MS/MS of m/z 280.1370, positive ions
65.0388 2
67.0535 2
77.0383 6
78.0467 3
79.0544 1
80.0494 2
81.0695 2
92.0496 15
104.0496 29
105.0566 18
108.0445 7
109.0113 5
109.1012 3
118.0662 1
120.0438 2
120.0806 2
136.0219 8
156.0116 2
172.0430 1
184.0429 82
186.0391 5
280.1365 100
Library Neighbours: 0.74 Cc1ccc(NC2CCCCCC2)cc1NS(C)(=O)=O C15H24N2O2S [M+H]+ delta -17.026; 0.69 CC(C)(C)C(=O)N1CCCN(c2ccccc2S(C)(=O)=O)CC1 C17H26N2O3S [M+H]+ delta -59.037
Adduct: [M+H-CH3OH]+
Formula: C16H25NO3S
Groups: sulfone, methoxy, aniline nitrogen, benzene ring
Smiles: COCCC1(CNc2ccccc2S(C)(=O)=O)CCCC1
Instrument: Bruker timsTOF Pro 2
Collision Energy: stepped 20/40/60 eV
Ccs: 161.4
